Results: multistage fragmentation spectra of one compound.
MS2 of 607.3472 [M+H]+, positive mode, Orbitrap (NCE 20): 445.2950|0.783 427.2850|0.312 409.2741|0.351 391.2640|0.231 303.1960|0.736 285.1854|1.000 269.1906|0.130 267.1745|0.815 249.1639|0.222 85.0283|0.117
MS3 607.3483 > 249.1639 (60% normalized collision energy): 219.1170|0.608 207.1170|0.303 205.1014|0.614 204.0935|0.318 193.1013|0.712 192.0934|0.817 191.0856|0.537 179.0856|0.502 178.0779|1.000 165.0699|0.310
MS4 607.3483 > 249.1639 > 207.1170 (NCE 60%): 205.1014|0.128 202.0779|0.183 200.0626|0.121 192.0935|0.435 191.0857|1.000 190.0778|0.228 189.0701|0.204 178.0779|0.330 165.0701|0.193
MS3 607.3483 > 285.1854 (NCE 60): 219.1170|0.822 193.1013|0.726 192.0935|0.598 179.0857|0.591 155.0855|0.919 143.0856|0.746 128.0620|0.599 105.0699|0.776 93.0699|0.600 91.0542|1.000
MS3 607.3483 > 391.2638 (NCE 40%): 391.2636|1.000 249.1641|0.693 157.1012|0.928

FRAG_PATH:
C33H51O10+ -(C14H30O10)-> C19H21+ -(C3H6)-> C16H15+
C33H51O10+ -(C14H26O8)-> C19H25O2+
C33H51O10+ -(C6H16O8)-> C27H35O2+
{"formula": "C33H50O10", "smiles": "C1(OCC(=C)CCC2=C(C)C3C(CC4C5CC=C6CC(O)CC(O)C6(C)C5C(O)CC43C)O2)OC(CO)C(O)C(O)C1O", "name": "(1beta,3beta,9xi,11alpha,14xi)-1,3,11-Trihydroxyfurosta-5,20(22),25-trien-27-yl beta-D-glucopyranoside"}
